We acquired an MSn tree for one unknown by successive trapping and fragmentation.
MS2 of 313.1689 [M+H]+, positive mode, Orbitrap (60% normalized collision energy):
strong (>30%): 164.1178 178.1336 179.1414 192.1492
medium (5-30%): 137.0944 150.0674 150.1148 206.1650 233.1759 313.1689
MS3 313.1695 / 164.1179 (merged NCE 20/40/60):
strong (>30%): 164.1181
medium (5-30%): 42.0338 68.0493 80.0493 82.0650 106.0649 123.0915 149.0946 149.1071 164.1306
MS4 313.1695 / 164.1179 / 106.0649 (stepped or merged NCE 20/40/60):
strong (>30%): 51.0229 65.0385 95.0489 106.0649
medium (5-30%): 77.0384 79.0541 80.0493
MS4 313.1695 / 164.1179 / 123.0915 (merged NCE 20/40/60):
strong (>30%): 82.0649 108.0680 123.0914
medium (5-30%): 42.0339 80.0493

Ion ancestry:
C14H25N4O2S+, minus C5H11NO2S gives C9H14N3+, minus C2H6N2 gives C7H8N+
C14H25N4O2S+, minus C5H11NO2S gives C9H14N3+, minus C2H3N gives C7H11N2+
Q: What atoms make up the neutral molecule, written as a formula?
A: C14H24N4O2S
Q: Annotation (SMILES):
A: Cc1nc(N2CCN(S(C)(=O)=O)CC2)cc(C(C)(C)C)n1
Q: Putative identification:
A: 4-tert-butyl-6-(4-methanesulfonylpiperazin-1-yl)-2-methylpyrimidine
